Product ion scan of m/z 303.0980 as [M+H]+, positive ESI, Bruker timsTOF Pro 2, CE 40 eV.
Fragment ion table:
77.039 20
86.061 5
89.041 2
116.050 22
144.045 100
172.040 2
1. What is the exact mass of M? 302.0903
2. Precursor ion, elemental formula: C15H15N2O5+
3. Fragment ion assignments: 144.045 C9H6NO+; 116.050 C8H6N+; 86.061 C4H8NO+; 77.039 C6H5+
4. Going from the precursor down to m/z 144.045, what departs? C6H9NO4
5. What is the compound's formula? C15H14N2O5
6. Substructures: carboxylic acid; amide; benzene ring; morpholine
7. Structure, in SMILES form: O=C(O)C1CN(C(=O)c2cc(-c3ccccc3)no2)CCO1
